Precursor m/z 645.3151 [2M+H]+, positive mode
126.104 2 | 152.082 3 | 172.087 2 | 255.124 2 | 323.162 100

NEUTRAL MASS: 322.1542
FORMULA: C17H18N6O
FRAGMENTS: 323.162 C17H19N6O+; 152.082 C7H10N3O+
GROUPS: urea, benzene ring, imidazole
SMILES: O=C(NCCCn1ccnc1)Nc1ccc(-c2ccccc2)nn1
NAME: 3-[3-(1H-imidazol-1-yl)propyl]-1-(6-phenylpyridazin-3-yl)urea
INSTRUMENT: Bruker timsTOF Pro 2
COLLISION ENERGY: 20 eV
CCS: 234.9
